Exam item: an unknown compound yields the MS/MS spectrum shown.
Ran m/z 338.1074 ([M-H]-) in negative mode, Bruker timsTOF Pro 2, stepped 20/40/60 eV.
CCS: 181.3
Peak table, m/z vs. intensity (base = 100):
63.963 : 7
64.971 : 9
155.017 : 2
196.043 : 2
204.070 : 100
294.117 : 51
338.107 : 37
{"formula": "C16H21NO5S", "name": "5-[(2-cyclopropyl-2-methylmorpholin-4-yl)sulfonyl]-2-methylbenzoic acid", "smiles": "Cc1ccc(S(=O)(=O)N2CCOC(C)(C3CC3)C2)cc1C(=O)O"}
